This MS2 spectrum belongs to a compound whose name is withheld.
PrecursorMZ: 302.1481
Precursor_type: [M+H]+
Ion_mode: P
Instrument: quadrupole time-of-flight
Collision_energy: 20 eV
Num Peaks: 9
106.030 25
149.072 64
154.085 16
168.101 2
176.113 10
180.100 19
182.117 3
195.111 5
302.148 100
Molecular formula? C14H18F3N3O. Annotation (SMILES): CC1(C)CN(CC(F)(F)F)CCN1Cc1ccc(C#N)o1. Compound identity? 5-{[2,2-dimethyl-4-(2,2,2-trifluoroethyl)piperazin-1-yl]methyl}furan-2-carbonitrile.
